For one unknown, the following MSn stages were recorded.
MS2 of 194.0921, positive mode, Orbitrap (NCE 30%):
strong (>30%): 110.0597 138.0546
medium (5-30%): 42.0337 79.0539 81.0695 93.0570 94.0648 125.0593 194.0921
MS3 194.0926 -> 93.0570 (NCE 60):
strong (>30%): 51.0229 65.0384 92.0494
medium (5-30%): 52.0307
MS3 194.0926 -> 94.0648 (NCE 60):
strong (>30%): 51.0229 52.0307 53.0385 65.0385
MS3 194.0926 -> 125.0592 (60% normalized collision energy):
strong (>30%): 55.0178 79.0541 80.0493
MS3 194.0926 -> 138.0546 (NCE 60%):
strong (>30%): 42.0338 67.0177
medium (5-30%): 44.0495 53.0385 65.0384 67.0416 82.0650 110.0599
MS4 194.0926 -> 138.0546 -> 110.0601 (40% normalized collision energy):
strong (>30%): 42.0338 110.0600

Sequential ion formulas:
C9H12N3O2+ -(C2H4N2)-> C7H8NO2+ -(CO)-> C6H8NO+
Adduct	[M+H-H2O]+
Formula	C9H13N3O3
Smiles	Cn1cc(C2OCCCC2C(=O)O)nn1
